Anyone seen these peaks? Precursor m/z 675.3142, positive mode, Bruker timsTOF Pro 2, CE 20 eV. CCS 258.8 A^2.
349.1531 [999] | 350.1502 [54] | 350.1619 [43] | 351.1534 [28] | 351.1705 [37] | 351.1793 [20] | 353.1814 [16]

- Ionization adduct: [2M+Na]+
- Based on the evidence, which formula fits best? C19H22N2O3
- Give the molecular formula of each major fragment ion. 349.1531 C19H22N2NaO3+
